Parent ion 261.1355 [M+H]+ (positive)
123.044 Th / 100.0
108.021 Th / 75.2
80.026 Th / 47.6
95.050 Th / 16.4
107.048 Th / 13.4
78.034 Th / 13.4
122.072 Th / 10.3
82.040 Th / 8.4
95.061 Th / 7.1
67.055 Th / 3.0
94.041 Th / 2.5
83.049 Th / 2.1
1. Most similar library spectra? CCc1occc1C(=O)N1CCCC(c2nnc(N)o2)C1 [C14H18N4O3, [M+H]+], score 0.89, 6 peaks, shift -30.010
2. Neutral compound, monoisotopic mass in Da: 260.1273
3. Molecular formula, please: C13H16N4O2
4. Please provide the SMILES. C1CCC1(NC(=O)c1ccoc1CC)c1nnc[nH]1
5. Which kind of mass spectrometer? Bruker timsTOF Pro 2
6. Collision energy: 60 eV
7. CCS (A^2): 160.6
